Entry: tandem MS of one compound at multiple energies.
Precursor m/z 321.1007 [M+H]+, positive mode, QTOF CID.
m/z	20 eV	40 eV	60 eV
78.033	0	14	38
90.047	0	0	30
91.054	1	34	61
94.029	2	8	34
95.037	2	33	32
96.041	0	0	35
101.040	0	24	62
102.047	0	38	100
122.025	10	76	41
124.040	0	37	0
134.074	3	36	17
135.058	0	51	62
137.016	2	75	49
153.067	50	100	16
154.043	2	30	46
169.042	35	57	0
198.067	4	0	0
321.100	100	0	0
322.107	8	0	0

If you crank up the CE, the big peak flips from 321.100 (C16H18ClN2O3+) to 102.047 (C8H6+).
Formula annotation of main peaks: 169.042 C9H10ClO+; 154.043 C8H9ClN+; 137.016 C8H6Cl+; 124.040 C6H6NO2+; 122.025 C6H4NO2+; 102.047 C8H6+; 101.040 C8H5+; 94.029 C5H4NO+
Based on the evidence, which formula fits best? C16H17ClN2O3
Structure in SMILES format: COCC(c1ccc(Cl)cc1)N(C)C(=O)c1ccc(O)nc1
